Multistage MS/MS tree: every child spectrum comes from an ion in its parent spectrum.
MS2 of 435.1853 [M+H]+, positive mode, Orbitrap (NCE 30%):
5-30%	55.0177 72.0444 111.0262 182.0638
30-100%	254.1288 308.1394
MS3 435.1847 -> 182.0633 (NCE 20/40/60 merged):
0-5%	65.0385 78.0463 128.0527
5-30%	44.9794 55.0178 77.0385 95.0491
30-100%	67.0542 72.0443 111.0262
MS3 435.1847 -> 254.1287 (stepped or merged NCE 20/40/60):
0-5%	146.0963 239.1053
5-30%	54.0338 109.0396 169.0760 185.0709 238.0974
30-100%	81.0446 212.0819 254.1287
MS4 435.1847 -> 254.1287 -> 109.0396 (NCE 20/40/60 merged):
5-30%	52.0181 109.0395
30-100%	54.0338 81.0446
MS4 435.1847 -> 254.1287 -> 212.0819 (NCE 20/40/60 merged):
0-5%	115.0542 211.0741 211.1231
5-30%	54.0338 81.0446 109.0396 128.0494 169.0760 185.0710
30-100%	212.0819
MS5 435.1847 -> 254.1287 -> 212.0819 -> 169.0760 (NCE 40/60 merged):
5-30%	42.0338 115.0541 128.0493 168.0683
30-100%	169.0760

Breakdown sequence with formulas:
C24H27N4O2S+ -(C15H15N3O)-> C9H12NOS+
C24H27N4O2S+ -(C9H11NOS)-> C15H16N3O+ -(C3H6)-> C12H10N3O+ -(CHNO)-> C11H9N2+
{"formula": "C24H26N4O2S", "smiles": "CC(C)c1ccc(-c2cc3c(=O)n(CCC(=O)NCCc4cccs4)ccn3n2)cc1"}
